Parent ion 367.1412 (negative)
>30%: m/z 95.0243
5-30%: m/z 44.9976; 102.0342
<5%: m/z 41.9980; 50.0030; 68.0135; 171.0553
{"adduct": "[M+HCOO]-", "formula": "C18H18N4O2", "smiles": "C1CC(NC(=O)c2ccc(C#N)cc2)CCC1Oc1ncccn1", "instrument": "Orbitrap ID-X", "collision_energy": "NCE 60%"}
